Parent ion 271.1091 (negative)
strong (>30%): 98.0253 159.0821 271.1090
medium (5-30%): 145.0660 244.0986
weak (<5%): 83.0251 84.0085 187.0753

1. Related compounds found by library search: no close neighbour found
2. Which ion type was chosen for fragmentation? [M-H]-
3. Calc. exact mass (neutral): 272.1161
4. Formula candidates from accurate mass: C15H16N2O3 (+1.0 ppm), C8H22ClN4O2P (-1.9 ppm), C9H17N6O2P (+4.8 ppm), C13H21O4P (-5.0 ppm), C9H21ClN2O5 (+9.1 ppm); 28 CHNOPSFCl formulas within 10 ppm
5. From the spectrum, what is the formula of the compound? C15H16N2O3
6. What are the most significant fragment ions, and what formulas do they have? 244.0986 C14H14NO3-, 159.0821 C11H11O-, 145.0660 C10H9O-
7. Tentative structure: O=C(CC(c1ccc(O)cc1)C1CC1)Nc1cnoc1
8. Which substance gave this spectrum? 3-cyclopropyl-3-(4-hydroxyphenyl)-N-(1,2-oxazol-4-yl)propanamide
9. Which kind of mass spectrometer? Bruker timsTOF Pro 2
10. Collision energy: 20 eV
11. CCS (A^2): 166.2
